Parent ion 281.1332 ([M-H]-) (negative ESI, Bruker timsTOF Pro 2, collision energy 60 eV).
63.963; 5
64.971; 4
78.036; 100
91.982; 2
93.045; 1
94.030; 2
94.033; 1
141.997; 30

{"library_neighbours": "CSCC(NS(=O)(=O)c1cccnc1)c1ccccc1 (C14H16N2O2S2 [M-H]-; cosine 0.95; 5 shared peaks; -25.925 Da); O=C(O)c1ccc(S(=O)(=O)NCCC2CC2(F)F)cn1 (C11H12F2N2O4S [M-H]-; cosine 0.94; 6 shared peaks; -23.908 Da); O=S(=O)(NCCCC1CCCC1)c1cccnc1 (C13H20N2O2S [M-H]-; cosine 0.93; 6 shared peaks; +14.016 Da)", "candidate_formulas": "C12H16F2N6 (+0.1 ppm), C14H19F5 (-0.8 ppm), C14H22N2O2S (+1.0 ppm), C10H22N2O7 (-7.9 ppm); 23 CHNOPSFCl formulas within 10 ppm", "formula": "C14H22N2O2S", "fragments": "141.997 C5H4NO2S-, 78.036 C5H4N-, 63.963 O2S-", "smiles": "O=S(=O)(NCC1CCCCCCC1)c1cccnc1"}
